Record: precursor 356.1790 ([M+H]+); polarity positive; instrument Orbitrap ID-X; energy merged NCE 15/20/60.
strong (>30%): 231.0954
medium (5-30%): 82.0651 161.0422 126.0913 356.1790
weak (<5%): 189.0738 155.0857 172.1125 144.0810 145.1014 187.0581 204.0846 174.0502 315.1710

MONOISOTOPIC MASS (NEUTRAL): 355.1718. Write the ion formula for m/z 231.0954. C13H15N2S+. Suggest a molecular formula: C20H25N3OS. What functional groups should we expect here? amide; secondary amine; benzene ring; pyrrolidine; thiazole. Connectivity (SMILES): C(CC(=O)Nc1nc(-c2ccc3c(c2)CCC3)c(C)s1)C1CCNC1.
